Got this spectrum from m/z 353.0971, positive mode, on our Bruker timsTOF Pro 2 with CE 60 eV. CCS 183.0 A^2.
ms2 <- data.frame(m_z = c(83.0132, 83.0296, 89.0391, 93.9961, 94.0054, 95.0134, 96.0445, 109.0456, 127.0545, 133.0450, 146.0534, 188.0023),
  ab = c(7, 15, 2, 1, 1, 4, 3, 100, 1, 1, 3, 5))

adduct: [M+H]+
formula: C16H17FN2O4S
fragments: 188.0023 C6H6NO4S+; 109.0456 C7H6F+; 96.0445 C5H6NO+
diagnostic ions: 109.0456 = fluorobenzyl
groups: amide; sulfonamide; benzene ring; furan; aryl fluoride
smiles: CNS(=O)(=O)c1cc(C(=O)N(Cc2cccc(F)c2)C2CC2)co1
